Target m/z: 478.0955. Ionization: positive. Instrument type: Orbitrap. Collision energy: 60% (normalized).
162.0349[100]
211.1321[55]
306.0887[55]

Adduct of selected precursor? [M+H]+
Candidate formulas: C21H15F4N5O2S (-0.1 ppm), C21H13ClFN9O2 (+3.7 ppm), C13H23Cl2F2N9S2 (+4.0 ppm), C15H26Cl2F4NO5P (+4.3 ppm); 204 CHNOPSFCl formulas within 5 ppm
Give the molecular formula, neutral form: C21H15F4N5O2S
What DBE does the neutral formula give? 15
Write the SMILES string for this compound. CNC(=O)c1ccc(N2C(=S)N(c3cnc(C#N)c(C(F)(F)F)c3)C(=O)C23CCC3)cc1F
What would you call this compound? apalutamide
